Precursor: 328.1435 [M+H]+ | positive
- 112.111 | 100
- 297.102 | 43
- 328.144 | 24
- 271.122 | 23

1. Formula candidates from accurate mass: C12H23ClFN3O4 (+0.3 ppm), C13H21N5O3S (-0.9 ppm), C10H19F2N5O5 (+2.4 ppm); 20 CHNOPSFCl formulas within 5 ppm
2. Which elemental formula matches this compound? C13H21N5O3S
3. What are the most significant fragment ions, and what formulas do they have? 297.102 C12H17N4O3S+; 271.122 C11H19N4O2S+; 112.111 C7H14N+
4. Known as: N-methyl-N'-[({5-[(4-methyl-1-piperidinyl)methyl]-1,3,4-oxadiazol-2-yl}sulfanyl)acetyl]urea
5. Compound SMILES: CNC(=O)NC(=O)CSc1nnc(CN2CCC(C)CC2)o1
6. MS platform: Orbitrap ID-X
7. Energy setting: NCE 15%
